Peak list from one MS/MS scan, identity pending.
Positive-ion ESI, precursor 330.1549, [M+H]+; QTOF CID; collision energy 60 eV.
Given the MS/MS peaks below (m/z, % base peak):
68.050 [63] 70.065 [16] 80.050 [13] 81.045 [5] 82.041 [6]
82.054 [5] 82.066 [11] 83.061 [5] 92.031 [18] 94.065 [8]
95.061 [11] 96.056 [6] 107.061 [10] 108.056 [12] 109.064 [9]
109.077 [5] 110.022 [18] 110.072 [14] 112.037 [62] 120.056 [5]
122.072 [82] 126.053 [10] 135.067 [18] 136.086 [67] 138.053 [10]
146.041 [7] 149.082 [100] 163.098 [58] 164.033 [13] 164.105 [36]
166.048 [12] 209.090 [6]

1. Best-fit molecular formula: C14H18F3N5O
2. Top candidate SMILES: O=C1C(N2CCn3c(nnc3C3CC3)C2)CCN1CC(F)(F)F
